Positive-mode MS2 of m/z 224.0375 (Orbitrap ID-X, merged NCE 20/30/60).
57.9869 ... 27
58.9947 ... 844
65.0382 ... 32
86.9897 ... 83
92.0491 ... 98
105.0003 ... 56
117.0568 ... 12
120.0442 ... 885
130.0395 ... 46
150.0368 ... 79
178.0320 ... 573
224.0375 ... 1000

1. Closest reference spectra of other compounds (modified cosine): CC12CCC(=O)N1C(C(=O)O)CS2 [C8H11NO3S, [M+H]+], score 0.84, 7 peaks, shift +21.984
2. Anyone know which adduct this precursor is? [M+H]+
3. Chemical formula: C10H9NO3S
4. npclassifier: Alkaloids > Serine alkaloids > Thiazole alkaloids
5. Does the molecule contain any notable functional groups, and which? carboxylic acid, phenol, thioether, benzene ring
6. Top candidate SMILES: O=C(O)C1CSC(c2ccccc2O)=N1
7. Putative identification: Dihydroaeruginoic acid
8. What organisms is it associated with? Zymoseptoria tritici, Septoria tritici
